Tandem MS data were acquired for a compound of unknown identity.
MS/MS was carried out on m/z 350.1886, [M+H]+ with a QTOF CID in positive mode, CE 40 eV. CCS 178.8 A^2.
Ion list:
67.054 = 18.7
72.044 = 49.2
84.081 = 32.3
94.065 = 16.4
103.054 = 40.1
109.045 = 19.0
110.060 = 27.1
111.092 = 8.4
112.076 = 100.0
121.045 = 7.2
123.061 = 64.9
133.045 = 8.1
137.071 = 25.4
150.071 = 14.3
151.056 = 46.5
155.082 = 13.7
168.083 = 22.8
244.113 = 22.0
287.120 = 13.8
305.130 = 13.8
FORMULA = C18H24FN3O3
GROUPS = amide; urea; benzene ring; piperidine; aryl fluoride
SMILES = CN(C)C(=O)N1CCC(C(=O)NC2(c3ccccc3F)COC2)CC1
NAME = N4-[3-(2-fluorophenyl)oxetan-3-yl]-N1,N1-dimethylpiperidine-1,4-dicarboxamide
